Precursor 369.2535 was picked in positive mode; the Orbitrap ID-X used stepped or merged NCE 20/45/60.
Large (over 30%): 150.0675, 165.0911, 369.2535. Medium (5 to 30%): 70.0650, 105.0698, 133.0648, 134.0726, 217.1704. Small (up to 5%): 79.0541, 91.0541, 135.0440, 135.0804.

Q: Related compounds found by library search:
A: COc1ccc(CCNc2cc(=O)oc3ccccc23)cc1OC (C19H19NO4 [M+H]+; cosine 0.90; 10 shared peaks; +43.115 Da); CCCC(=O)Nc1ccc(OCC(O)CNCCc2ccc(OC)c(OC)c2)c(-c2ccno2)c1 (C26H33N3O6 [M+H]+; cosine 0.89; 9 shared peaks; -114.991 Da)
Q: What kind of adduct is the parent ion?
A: [M+H]+
Q: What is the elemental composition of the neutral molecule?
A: C23H32N2O2
Q: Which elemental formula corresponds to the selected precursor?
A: C23H33N2O2+
Q: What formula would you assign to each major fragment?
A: 217.1704 C14H21N2+; 165.0911 C10H13O2+; 150.0675 C9H10O2+; 135.0440 C8H7O2+; 134.0726 C9H10O+; 133.0648 C9H9O+; 105.0698 C8H9+; 70.0650 C4H8N+
Q: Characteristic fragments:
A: 91.0541 = benzyl/tropylium
Q: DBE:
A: 9
Q: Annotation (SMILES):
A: N1(CCc2ccc(OC)c(OC)c2)CCN(CCCc2ccccc2)CC1
Q: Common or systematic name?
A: Cutamesine
